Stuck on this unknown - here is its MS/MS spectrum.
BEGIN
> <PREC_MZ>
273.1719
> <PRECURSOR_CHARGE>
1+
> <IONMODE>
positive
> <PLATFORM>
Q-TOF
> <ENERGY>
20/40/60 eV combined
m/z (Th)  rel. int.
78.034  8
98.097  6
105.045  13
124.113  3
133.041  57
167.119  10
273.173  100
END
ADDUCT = [M+H]+
FORMULA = C15H20N4O
SMILES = CN1C2CCC1CN(C(=O)c1cc(C#N)cn1C)CC2
